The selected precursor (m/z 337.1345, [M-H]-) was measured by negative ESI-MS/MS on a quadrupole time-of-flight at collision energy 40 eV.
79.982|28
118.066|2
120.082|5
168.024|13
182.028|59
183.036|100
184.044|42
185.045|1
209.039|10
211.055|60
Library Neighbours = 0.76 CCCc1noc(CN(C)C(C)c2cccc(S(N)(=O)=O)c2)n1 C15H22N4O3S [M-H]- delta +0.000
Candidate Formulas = C15H22N4O3S (+1.5 ppm), C13H24F2N4S2 (+2.2 ppm), C13H27N2O4PS (-3.4 ppm), C13H19FN8S (-5.8 ppm), C12H24Cl2N6O (+8.6 ppm); 54 CHNOPSFCl formulas within 10 ppm
Formula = C15H22N4O3S
Fragments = 211.055 C9H11N2O2S-; 184.044 C8H10NO2S-; 182.028 C8H8NO2S-; 120.082 C8H10N-; 79.982 H2NO2S-
Rdbe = 7
Smiles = CC(NCc1nc(C(C)(C)C)no1)c1cccc(S(N)(=O)=O)c1
Name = 3-(1-{[(3-tert-butyl-1,2,4-oxadiazol-5-yl)methyl]amino}ethyl)benzene-1-sulfonamide
